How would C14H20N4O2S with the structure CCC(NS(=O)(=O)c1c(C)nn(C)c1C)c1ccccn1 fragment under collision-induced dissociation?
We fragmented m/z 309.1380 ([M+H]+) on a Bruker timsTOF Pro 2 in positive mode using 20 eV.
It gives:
<p m="199.0541" h="100"/> = C8H11N2O2S+
<p m="111.0922" h="26"/> = C6H11N2+
<p m="120.0812" h="23"/> = C8H10N+
<p m="173.0383" h="6"/>
<p m="309.1386" h="5"/> = C14H21N4O2S+
CCS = 169.1
